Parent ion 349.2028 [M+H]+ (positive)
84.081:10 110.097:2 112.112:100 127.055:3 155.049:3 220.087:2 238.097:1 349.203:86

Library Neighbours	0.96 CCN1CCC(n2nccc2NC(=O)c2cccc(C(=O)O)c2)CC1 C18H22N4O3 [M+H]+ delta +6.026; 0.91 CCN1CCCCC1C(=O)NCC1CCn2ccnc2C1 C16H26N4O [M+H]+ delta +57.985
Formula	C21H24N4O
Fragments	155.049 C11H7O+; 112.112 C7H14N+; 84.081 C5H10N+
Diagnostic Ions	84.081 = tetrahydropyridinium (piperidine type)
Smiles	n1ccc(NC(=O)c2ccc3ccccc3c2)n1C1CCN(CC)CC1
Name	N-[1-(1-ethylpiperidin-4-yl)-1H-pyrazol-5-yl]naphthalene-2-carboxamide
Instrument	Bruker timsTOF Pro 2
Collision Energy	20/40/60 eV combined
Ccs	191.8
